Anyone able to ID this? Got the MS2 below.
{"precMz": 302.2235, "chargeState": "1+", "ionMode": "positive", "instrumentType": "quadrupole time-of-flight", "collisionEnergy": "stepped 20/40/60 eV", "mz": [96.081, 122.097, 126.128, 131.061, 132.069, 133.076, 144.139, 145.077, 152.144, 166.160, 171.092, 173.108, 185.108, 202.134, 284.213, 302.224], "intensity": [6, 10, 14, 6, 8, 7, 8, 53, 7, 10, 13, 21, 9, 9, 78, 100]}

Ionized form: [M+H]+. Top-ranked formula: C18H27N3O. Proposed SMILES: CCC(O)(CC)CN1CCCC(c2nc3ccccc3[nH]2)C1. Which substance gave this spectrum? 3-{[3-(1H-1,3-benzodiazol-2-yl)piperidin-1-yl]methyl}pentan-3-ol.
